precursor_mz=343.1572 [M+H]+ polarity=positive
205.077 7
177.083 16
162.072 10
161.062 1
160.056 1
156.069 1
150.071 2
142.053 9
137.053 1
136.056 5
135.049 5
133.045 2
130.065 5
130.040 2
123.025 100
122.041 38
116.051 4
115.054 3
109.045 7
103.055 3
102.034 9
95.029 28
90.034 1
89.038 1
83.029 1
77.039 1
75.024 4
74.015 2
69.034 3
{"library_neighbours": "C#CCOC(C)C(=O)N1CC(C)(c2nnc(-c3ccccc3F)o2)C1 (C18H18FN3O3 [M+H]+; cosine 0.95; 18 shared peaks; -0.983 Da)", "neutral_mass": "342.1492", "formula": "C18H19FN4O2", "rdbe": "11", "name": "2-{3-[5-(2-fluorophenyl)-1,3,4-oxadiazol-2-yl]-3-methylazetidine-1-carbonyl}-2-methylbutanenitrile", "smiles": "CCC(C)(C#N)C(=O)N1CC(C)(c2nnc(-c3ccccc3F)o2)C1", "instrument": "Bruker timsTOF Pro 2", "collision_energy": "60 eV", "ccs": "177.7"}
